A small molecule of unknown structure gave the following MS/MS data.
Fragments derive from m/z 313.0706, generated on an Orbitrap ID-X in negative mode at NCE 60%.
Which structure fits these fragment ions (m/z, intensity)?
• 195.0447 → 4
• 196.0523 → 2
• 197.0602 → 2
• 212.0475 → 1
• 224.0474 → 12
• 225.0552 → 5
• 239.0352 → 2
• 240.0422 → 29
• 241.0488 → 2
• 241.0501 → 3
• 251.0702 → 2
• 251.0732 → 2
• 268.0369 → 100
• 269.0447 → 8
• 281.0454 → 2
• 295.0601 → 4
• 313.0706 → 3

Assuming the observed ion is [M-H]-, M is 313.0706 + 1.0073 = 314.0779 Da.
Only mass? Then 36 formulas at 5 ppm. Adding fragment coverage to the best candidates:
C11H15N4O5P -0.4 ppm, 97%
C12H15ClN4O4 -1.0 ppm, 96%
C8H13F3N6O2S +1.9 ppm, 95%
C17H14O6 -3.7 ppm, 97%
Fragment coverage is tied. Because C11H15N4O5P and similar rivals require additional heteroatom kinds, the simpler C17H14O6 is chosen (-3.7 ppm; RDBE 11).
Consistent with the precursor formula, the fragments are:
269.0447 C15H9O5-, loss of C2H4O
268.0369 C15H8O5-, loss of C2H5O
240.0422 C14H8O4-, loss of C3H5O2
225.0552 C14H9O3-, loss of C3H4O3
224.0474 C14H8O3-, loss of C3H5O3
Where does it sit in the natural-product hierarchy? Polyketides > Polycyclic aromatic polyketides > Anthraquinones and anthrones
Which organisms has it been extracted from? Penicillium restrictum, Penicillium oxalicum, Echinaster echinophorus, among others
Record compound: 1,3,8-trihydroxy-6-[(2S)-2-hydroxypropyl]anthracene-9,10-dione [C17H14O6] CC(O)Cc1cc(O)c2c(c1)C(=O)c1cc(O)cc(O)c1C2=O
